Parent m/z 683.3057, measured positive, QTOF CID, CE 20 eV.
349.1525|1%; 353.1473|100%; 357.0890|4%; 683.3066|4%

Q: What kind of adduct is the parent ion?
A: [2M+Na]+
Q: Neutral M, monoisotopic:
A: 330.1580
Q: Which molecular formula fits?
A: C18H22N2O4
Q: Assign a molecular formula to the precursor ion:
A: C36H44N4NaO8+
